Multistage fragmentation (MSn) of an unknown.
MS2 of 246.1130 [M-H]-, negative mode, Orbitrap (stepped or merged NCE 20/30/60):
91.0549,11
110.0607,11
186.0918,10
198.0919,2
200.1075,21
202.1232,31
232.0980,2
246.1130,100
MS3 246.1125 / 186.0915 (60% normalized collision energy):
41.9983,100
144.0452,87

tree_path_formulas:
C14H16NO3-, minus C2H4O2 gives C12H12NO-
{"formula": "C14H17NO3", "smiles": "Cc1ccccc1C(=O)N1CCCCC1C(=O)O", "name": "1-(2-METHYLBENZOYL)PIPERIDINE-2-CARBOXYLIC ACID"}
